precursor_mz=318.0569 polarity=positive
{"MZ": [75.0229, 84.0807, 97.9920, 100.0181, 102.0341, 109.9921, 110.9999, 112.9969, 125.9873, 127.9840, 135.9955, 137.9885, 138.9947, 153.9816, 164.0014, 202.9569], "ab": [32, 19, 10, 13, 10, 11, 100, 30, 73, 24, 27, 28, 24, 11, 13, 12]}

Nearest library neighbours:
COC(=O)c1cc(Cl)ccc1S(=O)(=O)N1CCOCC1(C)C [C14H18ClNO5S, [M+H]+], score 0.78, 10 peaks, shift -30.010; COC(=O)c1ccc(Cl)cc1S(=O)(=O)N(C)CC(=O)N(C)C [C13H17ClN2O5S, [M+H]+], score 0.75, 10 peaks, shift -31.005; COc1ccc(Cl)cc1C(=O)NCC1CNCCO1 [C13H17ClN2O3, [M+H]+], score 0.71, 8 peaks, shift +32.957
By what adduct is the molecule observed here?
[M+H]+
Exact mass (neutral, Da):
317.0489
Possible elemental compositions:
C10H10F2N5O3P (+2.2 ppm), C13H16ClNO4S (+2.4 ppm), C16H13Cl2N3 (+3.1 ppm), C12H13F2N3OS2 (+8.9 ppm); 70 CHNOPSFCl formulas within 10 ppm
Formula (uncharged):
C13H16ClNO4S
MS2 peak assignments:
202.9569 C7H4ClO3S+, 153.9816 C7H3ClO2+, 138.9947 C7H4ClO+, 110.9999 C6H4Cl+, 84.0807 C5H10N+, 75.0229 C6H3+
Signature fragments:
84.0807 = tetrahydropyridinium (piperidine type)
Enter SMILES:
COC(=O)c1ccc(Cl)cc1S(=O)(=O)N1CCCCC1
Instrument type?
Bruker timsTOF Pro 2
Energy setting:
60 eV
Collision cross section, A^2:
162.9
